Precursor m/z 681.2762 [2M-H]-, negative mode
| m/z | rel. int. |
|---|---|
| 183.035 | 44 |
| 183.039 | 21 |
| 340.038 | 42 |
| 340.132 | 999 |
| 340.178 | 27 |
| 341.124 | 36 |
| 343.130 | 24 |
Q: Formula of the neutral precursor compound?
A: C15H23N3O4S
Q: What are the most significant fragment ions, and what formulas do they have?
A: 340.132 C15H22N3O4S-
Q: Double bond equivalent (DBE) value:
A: 6
Q: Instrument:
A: Bruker timsTOF Pro 2
Q: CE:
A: 20/40/60 eV combined
